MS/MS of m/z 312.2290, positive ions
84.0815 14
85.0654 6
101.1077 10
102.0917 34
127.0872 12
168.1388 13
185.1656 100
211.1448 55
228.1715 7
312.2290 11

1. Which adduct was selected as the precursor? [M+H]+
2. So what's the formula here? C16H29N3O3
3. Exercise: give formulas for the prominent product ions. 228.1715 C11H22N3O2+; 211.1448 C11H19N2O2+; 185.1656 C10H21N2O+; 168.1388 C10H18NO+; 127.0872 C6H11N2O+; 102.0917 C5H12NO+; 101.1077 C5H13N2+; 84.0815 C5H10N+
4. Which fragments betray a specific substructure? 84.0815 = tetrahydropyridinium (piperidine type)
5. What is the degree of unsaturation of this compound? 4
6. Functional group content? amide, urea, piperidine
7. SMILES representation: CC(C)CC(=O)N1CCC(NC(=O)NC2CCOCC2)CC1
8. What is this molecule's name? 3-[1-(3-methylbutanoyl)piperidin-4-yl]-1-(oxan-4-yl)urea
9. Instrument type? Bruker timsTOF Pro 2
10. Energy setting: 20 eV
11. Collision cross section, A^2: 180.8
